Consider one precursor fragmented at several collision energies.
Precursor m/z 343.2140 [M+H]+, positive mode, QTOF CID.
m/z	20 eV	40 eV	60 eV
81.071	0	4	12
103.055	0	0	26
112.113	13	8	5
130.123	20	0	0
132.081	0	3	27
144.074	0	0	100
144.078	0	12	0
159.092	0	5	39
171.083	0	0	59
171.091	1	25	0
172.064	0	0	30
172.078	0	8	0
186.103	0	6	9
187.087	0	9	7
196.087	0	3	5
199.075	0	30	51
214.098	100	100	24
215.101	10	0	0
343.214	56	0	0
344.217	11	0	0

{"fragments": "214.098 C12H12N3O+, 171.091 C11H11N2+, 159.092 C10H11N2+, 130.123 C7H16NO+, 112.113 C7H14N+, 103.055 C8H7+, 81.071 C6H9+", "formula": "C19H26N4O2", "smiles": "Cc1ccc(-n2cc(NC(=O)N(C)CC3(O)CCCC3)cn2)c(C)c1"}
